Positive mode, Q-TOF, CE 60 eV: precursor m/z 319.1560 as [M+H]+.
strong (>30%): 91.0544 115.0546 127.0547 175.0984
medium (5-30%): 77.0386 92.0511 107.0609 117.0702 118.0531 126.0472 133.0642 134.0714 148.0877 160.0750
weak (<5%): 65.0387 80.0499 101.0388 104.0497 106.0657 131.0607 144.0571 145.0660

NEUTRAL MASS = 318.1481
FORMULA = C19H18N4O
RDBE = 13
GROUPS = amide; benzene ring
SMILES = Cn1cnnc1-c1ccccc1NC(=O)C1CC1c1ccccc1
